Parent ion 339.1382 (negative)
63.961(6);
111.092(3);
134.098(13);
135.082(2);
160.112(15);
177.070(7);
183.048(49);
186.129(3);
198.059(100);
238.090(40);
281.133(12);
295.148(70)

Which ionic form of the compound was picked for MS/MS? [M-H]-. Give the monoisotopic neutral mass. 340.1457. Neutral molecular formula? C16H24N2O4S. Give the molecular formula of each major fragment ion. 295.148 C15H23N2O2S-; 198.059 C9H12NO2S-; 183.048 C9H11O2S-. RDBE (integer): 6. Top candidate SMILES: CCCc1ccccc1S(=O)(=O)NC1CCN(CC(=O)O)CC1. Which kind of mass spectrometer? Bruker timsTOF Pro 2. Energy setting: 40 eV. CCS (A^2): 189.8.
